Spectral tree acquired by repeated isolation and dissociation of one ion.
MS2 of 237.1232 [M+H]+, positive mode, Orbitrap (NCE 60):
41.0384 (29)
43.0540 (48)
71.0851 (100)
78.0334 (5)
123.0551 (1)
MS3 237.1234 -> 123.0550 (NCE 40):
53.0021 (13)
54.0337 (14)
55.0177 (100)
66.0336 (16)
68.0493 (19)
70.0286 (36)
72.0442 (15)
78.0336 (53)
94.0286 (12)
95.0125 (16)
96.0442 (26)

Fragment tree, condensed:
C12H17N2O3+ -(C6H10O2)-> C6H7N2O+
{"formula": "C12H16N2O3", "smiles": "CC(C)(C)CNC(=O)c1ccc(C(=O)O)nc1"}
